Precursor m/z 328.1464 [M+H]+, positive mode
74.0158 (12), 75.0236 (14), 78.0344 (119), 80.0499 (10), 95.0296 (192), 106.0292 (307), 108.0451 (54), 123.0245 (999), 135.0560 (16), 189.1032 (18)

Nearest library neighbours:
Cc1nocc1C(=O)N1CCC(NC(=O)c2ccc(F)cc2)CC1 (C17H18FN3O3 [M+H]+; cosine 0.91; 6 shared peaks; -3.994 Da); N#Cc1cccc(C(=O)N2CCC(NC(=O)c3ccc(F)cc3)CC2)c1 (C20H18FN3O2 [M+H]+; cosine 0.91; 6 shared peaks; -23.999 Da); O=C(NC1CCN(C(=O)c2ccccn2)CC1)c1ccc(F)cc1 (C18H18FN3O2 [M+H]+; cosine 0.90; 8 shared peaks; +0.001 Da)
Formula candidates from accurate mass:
C18H18FN3O2 (+2.5 ppm), C17H23ClFNO2 (-3.1 ppm), C18H21N3OS (-4.3 ppm); 44 CHNOPSFCl formulas within 10 ppm
Molecular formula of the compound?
C18H18FN3O2
Functional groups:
amide; benzene ring; pyridine; piperidine; aryl fluoride
Candidate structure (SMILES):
O=C(NC1CCN(C(=O)c2cccnc2)CC1)c1ccc(F)cc1
Identified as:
4-fluoro-N-[1-(pyridine-3-carbonyl)piperidin-4-yl]benzamide
MS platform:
Bruker timsTOF Pro 2
Which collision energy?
40 eV
Collision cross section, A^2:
182.6
